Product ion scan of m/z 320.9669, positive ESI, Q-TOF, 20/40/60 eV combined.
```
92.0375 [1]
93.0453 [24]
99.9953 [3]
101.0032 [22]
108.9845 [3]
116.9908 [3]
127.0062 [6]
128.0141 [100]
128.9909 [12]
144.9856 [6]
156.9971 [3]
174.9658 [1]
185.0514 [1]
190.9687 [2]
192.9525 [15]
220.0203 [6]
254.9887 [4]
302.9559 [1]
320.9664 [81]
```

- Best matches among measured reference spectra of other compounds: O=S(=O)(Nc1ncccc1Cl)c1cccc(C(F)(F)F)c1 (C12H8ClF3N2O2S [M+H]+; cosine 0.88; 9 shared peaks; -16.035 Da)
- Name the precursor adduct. [M+H]+
- Formula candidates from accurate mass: C9H5F5O3S2 (-1.3 ppm), C11H7Cl2FN2O2S (+2.2 ppm), C7H2F5N2O5P (-7.9 ppm), C8H3Cl2FN6O3 (-9.8 ppm), C9H15Cl2O2PS2 (-10.0 ppm); 74 CHNOPSFCl formulas within 10 ppm
- Give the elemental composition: C11H7Cl2FN2O2S
- Looking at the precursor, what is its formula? C11H8Cl2FN2O2S+
- Annotate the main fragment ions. 192.9525 C6H3ClFO2S+; 128.9909 C6H3ClF+; 93.0453 C5H5N2+
- Tentative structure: O=S(=O)(Nc1ncccc1Cl)c1ccc(F)cc1Cl
